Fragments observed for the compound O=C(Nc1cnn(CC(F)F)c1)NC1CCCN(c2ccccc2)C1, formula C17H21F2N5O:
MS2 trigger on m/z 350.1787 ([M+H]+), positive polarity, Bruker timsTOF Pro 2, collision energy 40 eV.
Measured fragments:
-----
MZ:104.050 h:0.042,
MZ:106.065 h:0.021,
MZ:118.066 h:0.028,
MZ:130.065 h:0.023,
MZ:132.081 h:0.146,
MZ:158.097 h:0.129,
MZ:160.113 h:1.000,
MZ:203.118 h:0.023
-----
